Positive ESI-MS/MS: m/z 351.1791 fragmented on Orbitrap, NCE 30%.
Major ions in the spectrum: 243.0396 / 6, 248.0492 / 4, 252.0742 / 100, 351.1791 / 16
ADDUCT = [M+Na]+
NEUTRAL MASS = 328.1899
CANDIDATE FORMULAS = C18H24N4O2 (-0.1 ppm), C14H29FO7 (+0.5 ppm), C9H26FN8O2P (-0.5 ppm); 16 CHNOPSFCl formulas within 5 ppm
FORMULA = C18H24N4O2
SMILES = Cc1c(NC(=O)N2CCC(C)CC2)c(=O)n(-c2ccccc2)n1C
